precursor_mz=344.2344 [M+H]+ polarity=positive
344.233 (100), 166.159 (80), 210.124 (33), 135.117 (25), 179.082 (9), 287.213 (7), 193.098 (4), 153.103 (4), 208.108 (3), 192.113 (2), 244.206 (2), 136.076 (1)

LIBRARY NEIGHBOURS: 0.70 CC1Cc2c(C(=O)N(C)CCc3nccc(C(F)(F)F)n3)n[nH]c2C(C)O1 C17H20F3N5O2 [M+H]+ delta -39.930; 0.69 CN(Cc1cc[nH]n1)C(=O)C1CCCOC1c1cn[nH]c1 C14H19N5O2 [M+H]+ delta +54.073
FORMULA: C20H29N3O2
PRECURSOR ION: C20H30N3O2+
FRAGMENTS: 287.213 C18H27N2O+, 210.124 C10H16N3O2+, 208.108 C10H14N3O2+, 193.098 C10H13N2O2+, 179.082 C9H11N2O2+, 166.159 C11H20N+, 153.103 C8H13N2O+, 135.117 C10H15+
SMILES: CCc1c(C(=O)N(C)C2C3CC4CC(C3)CC2C4)[nH]c(C)c1C(N)=O
INSTRUMENT: Bruker timsTOF Pro 2
COLLISION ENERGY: 20 eV
CCS: 187.7
